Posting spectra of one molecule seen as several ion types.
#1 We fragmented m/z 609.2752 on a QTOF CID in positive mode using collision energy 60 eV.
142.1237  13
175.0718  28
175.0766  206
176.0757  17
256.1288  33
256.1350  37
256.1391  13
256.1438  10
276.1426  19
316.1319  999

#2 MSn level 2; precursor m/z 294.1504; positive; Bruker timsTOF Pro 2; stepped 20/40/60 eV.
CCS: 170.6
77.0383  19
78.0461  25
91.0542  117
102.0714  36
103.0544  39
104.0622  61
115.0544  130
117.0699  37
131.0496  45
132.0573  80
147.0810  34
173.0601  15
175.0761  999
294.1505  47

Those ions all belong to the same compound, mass 293.1430 from 609.2752 as [2M+Na]+; 293.1431 from 294.1504 as [M+H]+.
Question: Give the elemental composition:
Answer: C16H20FNO3
Question: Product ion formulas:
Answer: from the [M+H]+ precursor, 132.0573 C9H8O+, 131.0496 C9H7O+, 115.0544 C9H7+, 104.0622 C8H8+, 91.0542 C7H7+
Question: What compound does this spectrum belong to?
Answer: [(2S,4S)-1-(3-cyclopropyl-4-methoxybenzoyl)-4-fluoropyrrolidin-2-yl]methanol
Question: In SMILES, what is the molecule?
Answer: COc1ccc(C(=O)N2CC(F)CC2CO)cc1C1CC1
